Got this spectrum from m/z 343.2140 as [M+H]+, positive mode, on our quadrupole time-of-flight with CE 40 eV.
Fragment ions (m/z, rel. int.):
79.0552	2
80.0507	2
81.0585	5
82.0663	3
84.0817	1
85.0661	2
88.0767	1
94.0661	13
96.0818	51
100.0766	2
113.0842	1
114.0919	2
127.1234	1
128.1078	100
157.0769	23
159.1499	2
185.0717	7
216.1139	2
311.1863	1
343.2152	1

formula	C19H26N4O2
groups	amide; methoxy; tertiary amine; benzene ring; pyrrolidine; pyrazole
smiles	COC1CC(CN(C)C(=O)Cc2cnn(-c3ccccc3)c2)N(C)C1
